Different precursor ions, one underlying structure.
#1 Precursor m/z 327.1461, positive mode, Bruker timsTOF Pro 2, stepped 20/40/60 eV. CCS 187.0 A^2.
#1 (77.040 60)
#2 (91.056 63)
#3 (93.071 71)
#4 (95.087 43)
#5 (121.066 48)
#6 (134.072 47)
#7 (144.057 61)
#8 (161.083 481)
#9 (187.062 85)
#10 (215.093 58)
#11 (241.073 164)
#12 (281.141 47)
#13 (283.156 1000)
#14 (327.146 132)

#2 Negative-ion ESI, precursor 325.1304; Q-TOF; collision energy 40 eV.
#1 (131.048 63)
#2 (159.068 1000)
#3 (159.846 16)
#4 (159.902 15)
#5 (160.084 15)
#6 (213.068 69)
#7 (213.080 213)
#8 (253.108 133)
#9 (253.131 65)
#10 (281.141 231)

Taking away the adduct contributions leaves 326.1388 from 327.1461 as [M+H]+, 326.1377 from 325.1304 as [M-H]-.
Q: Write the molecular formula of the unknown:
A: C17H18N4O3
Q: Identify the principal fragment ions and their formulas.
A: from the [M-H]- precursor, 281.141 C16H17N4O-; 253.108 C14H13N4O-; 213.080 C11H9N4O-; 159.068 C8H7N4-
Q: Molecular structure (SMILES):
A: O=C(O)C1(C(=O)Nc2cccc(-c3nnc[nH]3)c2)CC2(CCC2)C1
